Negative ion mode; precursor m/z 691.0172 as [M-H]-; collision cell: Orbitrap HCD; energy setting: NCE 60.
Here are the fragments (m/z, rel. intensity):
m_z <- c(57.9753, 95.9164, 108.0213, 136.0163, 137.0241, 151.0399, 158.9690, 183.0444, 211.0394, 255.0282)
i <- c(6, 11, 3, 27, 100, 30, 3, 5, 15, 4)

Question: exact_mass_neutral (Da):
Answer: 692.0263
Question: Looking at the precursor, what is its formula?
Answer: C28H23N2O11S4-
Question: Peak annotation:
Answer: 151.0399 C8H7O3-; 137.0241 C7H5O3-; 136.0163 C7H4O3-; 95.9164 S3-
Question: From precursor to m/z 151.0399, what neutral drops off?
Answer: C20H16N2O8S4
Question: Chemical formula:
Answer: C28H24N2O11S4
Question: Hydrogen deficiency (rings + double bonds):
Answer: 18
Question: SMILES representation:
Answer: COc1ccc(C(=O)OC2C=COC=C3C2N2C(=O)C4(OC)SSSSC2(C(=O)N4C)C3O)cc1Oc1cc(C=O)ccc1O
